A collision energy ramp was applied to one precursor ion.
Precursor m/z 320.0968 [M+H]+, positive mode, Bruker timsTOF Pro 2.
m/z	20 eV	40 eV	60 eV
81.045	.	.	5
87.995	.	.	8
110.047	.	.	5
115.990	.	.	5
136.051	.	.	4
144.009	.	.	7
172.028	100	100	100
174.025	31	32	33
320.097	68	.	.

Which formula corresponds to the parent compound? C16H15ClFN3O. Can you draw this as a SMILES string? Cn1ncc(N2CC=C(c3ccc(F)cc3)CC2)c(Cl)c1=O.
